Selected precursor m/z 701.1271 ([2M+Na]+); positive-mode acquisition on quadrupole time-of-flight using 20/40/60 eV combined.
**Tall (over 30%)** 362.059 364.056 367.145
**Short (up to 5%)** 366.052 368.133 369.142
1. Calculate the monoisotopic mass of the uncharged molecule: 339.0696
2. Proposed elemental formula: C16H18ClNO3S
